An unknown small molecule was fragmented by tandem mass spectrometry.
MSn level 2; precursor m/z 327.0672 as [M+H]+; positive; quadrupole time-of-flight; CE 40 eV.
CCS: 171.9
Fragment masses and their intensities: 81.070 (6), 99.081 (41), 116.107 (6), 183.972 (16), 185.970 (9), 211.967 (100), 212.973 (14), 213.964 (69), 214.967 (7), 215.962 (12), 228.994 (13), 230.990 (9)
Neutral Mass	326.0589
Precursor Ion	C15H17Cl2N2O2+
Fragments	211.967 C9H4Cl2NO+; 183.972 C8H4Cl2N+; 99.081 C6H11O+
Formula	C15H16Cl2N2O2
Rdbe	8
Groups	amide, benzene ring, indole, aryl chloride
Smiles	CC1(NC(=O)c2[nH]c3ccc(Cl)cc3c2Cl)CCCOC1
